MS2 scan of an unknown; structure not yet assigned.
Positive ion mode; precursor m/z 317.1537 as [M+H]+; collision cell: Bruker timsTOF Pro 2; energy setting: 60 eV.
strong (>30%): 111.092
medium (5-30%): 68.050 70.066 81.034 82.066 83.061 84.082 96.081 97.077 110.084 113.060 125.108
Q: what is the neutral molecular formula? C14H24N2O4S. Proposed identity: methyl 1-{[(4-cyclopropyl-2-methylpiperazin-1-yl)sulfonyl]methyl}cyclopropane-1-carboxylate. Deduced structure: COC(=O)C1(CS(=O)(=O)N2CCN(C3CC3)CC2C)CC1.
